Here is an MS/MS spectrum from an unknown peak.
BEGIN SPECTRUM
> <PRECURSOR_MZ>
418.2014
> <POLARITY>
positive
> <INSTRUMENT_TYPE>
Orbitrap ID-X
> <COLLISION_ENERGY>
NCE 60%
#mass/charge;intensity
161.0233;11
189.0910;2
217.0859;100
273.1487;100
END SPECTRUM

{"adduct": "[M+H]+", "formula": "C26H27NO4", "smiles": "CC1(C)CC(=O)C2=C(C1)OC1=C(C(=O)CC(C)(C)C1)C2c1cc2ccccc2[nH]c1=O"}
